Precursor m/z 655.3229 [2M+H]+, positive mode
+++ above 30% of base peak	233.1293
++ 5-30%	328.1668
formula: C18H21N3O3
fragments: 328.1668 C18H22N3O3+; 233.1293 C13H17N2O2+
smiles: COC1CC(COc2cccnc2)N(C(=O)c2cncc(C)c2)C1
instrument: Bruker timsTOF Pro 2
collision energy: 40 eV
ccs: 247.9
